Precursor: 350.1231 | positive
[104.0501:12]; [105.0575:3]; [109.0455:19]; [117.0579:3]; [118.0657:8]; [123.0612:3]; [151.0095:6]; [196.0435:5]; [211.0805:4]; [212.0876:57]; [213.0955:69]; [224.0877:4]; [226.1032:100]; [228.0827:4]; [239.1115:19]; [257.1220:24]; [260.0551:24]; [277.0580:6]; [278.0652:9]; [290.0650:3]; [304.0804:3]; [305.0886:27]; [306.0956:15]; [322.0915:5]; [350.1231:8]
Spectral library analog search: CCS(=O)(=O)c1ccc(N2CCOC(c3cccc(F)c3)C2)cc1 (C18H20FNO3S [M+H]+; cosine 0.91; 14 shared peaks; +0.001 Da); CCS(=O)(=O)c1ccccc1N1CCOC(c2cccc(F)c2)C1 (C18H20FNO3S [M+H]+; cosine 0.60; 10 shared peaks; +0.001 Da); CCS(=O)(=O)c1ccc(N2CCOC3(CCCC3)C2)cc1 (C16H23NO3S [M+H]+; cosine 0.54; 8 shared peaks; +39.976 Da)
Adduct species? [M+H]+
neutral_monoisotopic_mass: 349.1148
Candidate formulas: C18H20FNO3S (+3.0 ppm), C15H25Cl2N3S (+3.4 ppm), C12H20ClF4N3O2 (-6.3 ppm), C11H21F2NO9 (-7.5 ppm); 78 CHNOPSFCl formulas within 10 ppm
Chemical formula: C18H20FNO3S
Can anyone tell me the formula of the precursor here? C18H21FNO3S+
Write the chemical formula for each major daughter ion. 305.0886 C16H16FNO2S+; 226.1032 C15H13FN+; 212.0876 C14H11FN+
Structure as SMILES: C1C(c2ccccc2F)OCCN1c1ccc(S(=O)(=O)CC)cc1
Which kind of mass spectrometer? Bruker timsTOF Pro 2
Energy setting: 40 eV
CCS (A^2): 188.4
